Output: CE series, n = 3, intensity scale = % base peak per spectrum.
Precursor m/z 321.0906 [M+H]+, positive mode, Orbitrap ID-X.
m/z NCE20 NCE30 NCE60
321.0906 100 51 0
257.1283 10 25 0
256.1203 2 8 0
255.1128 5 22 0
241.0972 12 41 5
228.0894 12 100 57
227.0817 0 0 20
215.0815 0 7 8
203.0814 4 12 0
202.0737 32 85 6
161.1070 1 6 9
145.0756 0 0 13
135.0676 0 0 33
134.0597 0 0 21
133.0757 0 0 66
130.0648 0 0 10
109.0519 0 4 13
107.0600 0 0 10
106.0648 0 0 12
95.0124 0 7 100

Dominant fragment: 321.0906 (C15H17N2O4S+) at low energy, 95.0124 (C5H3O2+) at high energy.
1. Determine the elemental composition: C15H16N2O4S
2. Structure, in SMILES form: O=C(Nc1ccc(N2CCCCS2(=O)=O)cc1)c1ccco1
